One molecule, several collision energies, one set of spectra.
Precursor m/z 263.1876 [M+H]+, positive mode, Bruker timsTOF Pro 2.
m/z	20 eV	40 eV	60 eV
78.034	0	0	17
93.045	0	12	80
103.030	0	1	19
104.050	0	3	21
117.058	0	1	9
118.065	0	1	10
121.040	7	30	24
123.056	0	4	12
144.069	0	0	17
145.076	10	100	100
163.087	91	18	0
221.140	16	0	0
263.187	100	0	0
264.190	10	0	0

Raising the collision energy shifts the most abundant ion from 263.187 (C14H23N4O+) to 145.076 (C9H9N2+).
MS2 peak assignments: 221.140 C11H17N4O+; 163.087 C9H11N2O+; 145.076 C9H9N2+; 144.069 C9H8N2+; 123.056 C6H7N2O+; 121.040 C6H5N2O+; 104.050 C7H6N+; 103.030 C6H3N2+. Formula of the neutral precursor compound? C14H22N4O. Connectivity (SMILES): CC(C)Nc1ncccc1C(=O)N1CCC(N)CC1.
